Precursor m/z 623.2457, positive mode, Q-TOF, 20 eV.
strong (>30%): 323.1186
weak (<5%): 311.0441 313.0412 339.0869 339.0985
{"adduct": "[2M+Na]+", "formula": "C14H18F2N2O3"}
